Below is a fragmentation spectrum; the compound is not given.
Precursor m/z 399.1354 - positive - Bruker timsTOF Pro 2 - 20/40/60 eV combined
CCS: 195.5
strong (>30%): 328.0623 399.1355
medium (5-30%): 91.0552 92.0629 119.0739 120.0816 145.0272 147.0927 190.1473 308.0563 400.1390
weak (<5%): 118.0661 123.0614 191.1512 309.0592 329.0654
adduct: [M+H]+
precursor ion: C19H22F3N2O2S+
fragments: 328.0623 C15H13F3NO2S+, 308.0563 C15H12F2NO2S+, 145.0272 C7H4F3+
formula: C19H21F3N2O2S
groups: tertiary amine; aniline nitrogen; sulfonamide; benzene ring; trifluoromethyl
smiles: CCCCN1Cc2ccc(NS(=O)(=O)c3ccccc3C(F)(F)F)cc2C1
